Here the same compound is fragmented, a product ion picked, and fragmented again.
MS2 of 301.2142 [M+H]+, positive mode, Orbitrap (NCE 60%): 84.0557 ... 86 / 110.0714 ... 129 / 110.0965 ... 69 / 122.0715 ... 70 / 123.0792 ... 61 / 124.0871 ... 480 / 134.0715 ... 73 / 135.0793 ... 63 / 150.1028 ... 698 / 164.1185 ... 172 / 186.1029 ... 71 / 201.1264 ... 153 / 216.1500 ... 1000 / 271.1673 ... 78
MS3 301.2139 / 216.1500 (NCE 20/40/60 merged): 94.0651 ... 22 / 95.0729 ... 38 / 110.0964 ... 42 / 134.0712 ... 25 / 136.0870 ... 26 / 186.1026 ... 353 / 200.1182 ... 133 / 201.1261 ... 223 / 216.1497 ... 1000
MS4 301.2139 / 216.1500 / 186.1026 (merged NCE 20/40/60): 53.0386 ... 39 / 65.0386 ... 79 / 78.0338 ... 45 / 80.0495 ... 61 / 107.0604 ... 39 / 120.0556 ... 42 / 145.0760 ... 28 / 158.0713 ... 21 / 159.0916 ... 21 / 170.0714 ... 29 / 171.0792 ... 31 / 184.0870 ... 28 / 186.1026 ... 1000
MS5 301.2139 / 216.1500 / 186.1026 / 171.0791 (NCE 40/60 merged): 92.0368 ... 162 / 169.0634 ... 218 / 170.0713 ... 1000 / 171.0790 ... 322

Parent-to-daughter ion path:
C16H25N6+, minus C3H7N3 gives C13H18N3+, minus C2H6 gives C11H12N3+, minus CH3 gives C10H9N3+
- MolecularFormula: C16H24N6
- SMILES: Cn1cnnc1C1CCN(c2nccc(C(C)(C)C)n2)CC1
